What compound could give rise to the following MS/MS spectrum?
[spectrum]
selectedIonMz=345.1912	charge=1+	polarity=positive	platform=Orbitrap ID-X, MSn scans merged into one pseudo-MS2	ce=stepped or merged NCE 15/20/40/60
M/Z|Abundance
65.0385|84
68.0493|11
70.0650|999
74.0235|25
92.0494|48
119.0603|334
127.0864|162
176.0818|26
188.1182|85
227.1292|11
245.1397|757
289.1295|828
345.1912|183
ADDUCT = [M+H]+
FORMULA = C18H24N4O3
SMILES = CC(C)(C)OC(=O)NCC(=O)N1CCC(n2cnc3ccccc32)C1
